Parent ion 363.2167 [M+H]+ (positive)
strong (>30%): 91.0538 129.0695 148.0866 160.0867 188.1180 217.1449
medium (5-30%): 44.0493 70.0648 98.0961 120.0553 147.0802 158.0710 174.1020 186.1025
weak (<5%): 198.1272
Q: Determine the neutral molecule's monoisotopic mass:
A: 362.2107
Q: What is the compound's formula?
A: C22H26N4O
Q: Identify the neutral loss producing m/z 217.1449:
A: C10H10O
Q: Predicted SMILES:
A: CCn1c(C2CCN(C(=O)CCCc3ccccc3)C2)nc2cccnc21
Q: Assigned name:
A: 1-(3-{3-ETHYL-3H-IMIDAZO[4,5-B]PYRIDIN-2-YL}PYRROLIDIN-1-YL)-4-PHENYLBUTAN-1-ONE
Q: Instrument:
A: Orbitrap ID-X
Q: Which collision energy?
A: NCE 60
